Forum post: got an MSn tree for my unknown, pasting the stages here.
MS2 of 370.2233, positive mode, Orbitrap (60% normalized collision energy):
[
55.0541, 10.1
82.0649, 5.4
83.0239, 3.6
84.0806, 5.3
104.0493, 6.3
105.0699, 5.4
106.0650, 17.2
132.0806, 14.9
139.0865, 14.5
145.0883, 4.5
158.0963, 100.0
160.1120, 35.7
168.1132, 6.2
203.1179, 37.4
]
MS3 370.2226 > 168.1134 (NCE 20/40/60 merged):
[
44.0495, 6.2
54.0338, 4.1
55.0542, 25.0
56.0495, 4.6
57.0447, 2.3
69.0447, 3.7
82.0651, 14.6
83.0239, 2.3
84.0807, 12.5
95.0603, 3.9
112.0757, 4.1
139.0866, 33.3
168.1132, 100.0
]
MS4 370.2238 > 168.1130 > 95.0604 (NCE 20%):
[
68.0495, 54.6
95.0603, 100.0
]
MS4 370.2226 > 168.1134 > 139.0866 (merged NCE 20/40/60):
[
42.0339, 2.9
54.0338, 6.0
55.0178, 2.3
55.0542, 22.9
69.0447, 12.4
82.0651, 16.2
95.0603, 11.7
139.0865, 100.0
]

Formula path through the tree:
C20H28N5O2+ -(C12H14N2O)-> C8H14N3O+ -(C3H7NO)-> C5H7N2+
C20H28N5O2+ -(C12H14N2O)-> C8H14N3O+ -(CH3N)-> C7H11N2O+
adduct: [M+H]+
formula: C20H27N5O2
smiles: Cc1noc(C2CCCN(C(=O)NCC3CCN(c4ccccc4)C3)C2)n1
